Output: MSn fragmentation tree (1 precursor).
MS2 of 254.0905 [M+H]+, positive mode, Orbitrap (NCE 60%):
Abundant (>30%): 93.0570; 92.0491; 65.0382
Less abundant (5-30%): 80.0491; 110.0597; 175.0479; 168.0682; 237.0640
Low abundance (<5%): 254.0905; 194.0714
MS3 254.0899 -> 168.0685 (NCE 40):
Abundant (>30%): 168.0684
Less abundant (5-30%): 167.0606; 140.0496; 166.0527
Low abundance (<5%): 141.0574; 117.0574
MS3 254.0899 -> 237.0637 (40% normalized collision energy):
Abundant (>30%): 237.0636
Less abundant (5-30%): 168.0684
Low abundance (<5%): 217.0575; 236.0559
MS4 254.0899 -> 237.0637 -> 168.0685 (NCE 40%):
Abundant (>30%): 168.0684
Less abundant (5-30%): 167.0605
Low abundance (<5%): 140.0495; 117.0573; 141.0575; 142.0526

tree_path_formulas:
C12H11F3N3+ -(CH3F3N)-> C11H8N2+
C12H11F3N3+ -(H3N)-> C12H8F3N2+ -(CF3)-> C11H8N2+
Candidate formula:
C12H10F3N3
Output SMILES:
FC(F)(F)c1ccnc(NCc2cccnc2)c1
